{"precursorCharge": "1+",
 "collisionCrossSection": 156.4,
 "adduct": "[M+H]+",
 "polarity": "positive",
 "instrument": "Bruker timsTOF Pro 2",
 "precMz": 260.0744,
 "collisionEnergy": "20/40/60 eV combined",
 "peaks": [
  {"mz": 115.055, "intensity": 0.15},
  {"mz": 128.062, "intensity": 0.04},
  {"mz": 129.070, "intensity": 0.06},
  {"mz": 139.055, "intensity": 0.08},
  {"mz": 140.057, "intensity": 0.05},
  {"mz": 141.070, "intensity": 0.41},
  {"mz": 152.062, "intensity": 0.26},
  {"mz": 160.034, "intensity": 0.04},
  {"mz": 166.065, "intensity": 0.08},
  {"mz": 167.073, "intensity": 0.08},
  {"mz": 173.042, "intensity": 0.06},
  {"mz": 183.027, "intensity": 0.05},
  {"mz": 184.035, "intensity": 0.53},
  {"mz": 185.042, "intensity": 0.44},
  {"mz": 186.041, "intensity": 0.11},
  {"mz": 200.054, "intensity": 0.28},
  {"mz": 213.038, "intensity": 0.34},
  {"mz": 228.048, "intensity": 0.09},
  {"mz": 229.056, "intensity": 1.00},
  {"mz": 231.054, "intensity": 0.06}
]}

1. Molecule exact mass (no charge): 259.0667
2. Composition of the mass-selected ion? C14H14NO2S+
3. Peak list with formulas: 229.056 C13H11NOS+; 213.038 C13H9OS+; 200.054 C12H10NS+; 185.042 C12H9S+; 184.035 C12H8S+
4. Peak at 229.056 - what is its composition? C13H11NOS+
5. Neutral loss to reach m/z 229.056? CH3O
6. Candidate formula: C14H13NO2S
7. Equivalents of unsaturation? 9
8. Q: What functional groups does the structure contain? amide, benzene ring, thiophene
9. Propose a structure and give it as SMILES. c12ccccc1-c1sc(C(=O)NOC)cc1CC2
